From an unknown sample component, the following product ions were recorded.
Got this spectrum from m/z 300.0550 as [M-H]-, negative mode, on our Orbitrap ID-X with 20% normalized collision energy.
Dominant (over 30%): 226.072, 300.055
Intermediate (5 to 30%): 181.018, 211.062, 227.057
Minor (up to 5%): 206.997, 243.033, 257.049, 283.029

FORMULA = C13H11N5O2S
SMILES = NC(=O)CSc1nc2[nH]ncc2c(=O)n1-c1ccccc1
